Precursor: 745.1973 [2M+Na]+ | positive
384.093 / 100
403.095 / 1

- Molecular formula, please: C18H14F3N3O2
- What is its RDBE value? 12
- Which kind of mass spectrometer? Bruker timsTOF Pro 2
- Which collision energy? 20 eV
- CCS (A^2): 271.9
